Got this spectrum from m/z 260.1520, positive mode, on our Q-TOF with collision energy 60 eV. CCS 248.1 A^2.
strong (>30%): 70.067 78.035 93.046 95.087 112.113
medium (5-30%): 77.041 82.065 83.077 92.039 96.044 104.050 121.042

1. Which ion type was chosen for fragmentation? [M+H]+
2. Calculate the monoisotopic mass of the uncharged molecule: 259.1433
3. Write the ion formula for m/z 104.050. C7H6N+
4. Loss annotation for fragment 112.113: C6H4N4O
5. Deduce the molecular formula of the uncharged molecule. C13H17N5O
6. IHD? 8
7. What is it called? 2,6-dimethyl-1-{[1,2,3,4]tetrazolo[1,5-a]pyridine-6-carbonyl}piperidine
8. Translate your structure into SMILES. CC1CCCC(C)N1C(=O)c1ccc2nnnn2c1
